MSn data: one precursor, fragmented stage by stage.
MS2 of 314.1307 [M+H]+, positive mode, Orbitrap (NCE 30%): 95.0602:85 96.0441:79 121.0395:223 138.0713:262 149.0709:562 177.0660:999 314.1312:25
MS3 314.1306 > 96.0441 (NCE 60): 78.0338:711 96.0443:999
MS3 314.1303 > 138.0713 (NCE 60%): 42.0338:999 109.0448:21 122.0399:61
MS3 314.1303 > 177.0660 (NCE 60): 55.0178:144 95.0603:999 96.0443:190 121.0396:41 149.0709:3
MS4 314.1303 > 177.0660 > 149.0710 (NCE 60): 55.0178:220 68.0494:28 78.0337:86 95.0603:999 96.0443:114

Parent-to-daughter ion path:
C17H17FN3O2+ -(C12H11FN2O)-> C5H6NO+
C17H17FN3O2+ -(C9H8N2O2)-> C8H9FN+
C17H17FN3O2+ -(C8H8FN)-> C9H9N2O2+ -(CO)-> C8H9N2O+
FORMULA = C17H16FN3O2
SMILES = CN1C(=O)CC(C(=O)Nc2ccncc2)C1c1ccc(F)cc1
